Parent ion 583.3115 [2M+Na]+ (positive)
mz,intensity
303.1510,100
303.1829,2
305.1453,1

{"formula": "C15H24N2OS", "instrument": "Bruker timsTOF Pro 2", "collision_energy": "60 eV", "ccs": "238.4"}
